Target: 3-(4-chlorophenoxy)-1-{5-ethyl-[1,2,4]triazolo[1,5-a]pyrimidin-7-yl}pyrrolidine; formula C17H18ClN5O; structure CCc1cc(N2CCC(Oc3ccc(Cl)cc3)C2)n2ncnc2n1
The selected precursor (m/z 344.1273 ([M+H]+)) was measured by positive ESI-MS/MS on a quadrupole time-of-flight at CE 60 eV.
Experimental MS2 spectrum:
m/z,Height,Ion
176.0936,100,C8H10N5+
161.0705,15,
134.0717,7,
122.0717,5,
216.1251,4,C11H14N5+
123.0674,4,
147.0669,3,C7H7N4+
CCS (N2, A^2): 185.2
